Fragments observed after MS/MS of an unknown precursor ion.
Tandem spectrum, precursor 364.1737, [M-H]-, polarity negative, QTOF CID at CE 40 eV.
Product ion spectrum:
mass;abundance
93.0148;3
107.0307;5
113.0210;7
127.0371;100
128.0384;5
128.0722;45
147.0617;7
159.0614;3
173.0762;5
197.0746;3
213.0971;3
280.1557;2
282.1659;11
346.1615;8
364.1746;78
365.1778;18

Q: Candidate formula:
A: C20H25F2NO3
Q: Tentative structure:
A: O=C(O)CC1(CN2C3CCC2CC(O)(Cc2ccc(F)cc2F)C3)CC1
Q: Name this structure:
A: 2-[1-({3-[(2,4-difluorophenyl)methyl]-3-hydroxy-8-azabicyclo[3.2.1]octan-8-yl}methyl)cyclopropyl]acetic acid
